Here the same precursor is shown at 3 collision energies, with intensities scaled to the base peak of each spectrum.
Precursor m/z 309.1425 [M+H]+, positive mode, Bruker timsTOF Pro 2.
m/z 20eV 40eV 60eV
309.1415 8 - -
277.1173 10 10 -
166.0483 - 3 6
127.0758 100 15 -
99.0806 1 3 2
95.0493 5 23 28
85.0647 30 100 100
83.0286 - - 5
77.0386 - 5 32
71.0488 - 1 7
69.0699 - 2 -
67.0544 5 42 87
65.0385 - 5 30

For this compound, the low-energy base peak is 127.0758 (C7H11O2+) and the high-energy base peak is 85.0647 (C5H9O+).
Q: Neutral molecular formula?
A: C13H19F3N2O3
Q: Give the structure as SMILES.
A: NC(=O)C1CN(C(=O)C2(CCOC)CC2)CC1C(F)(F)F
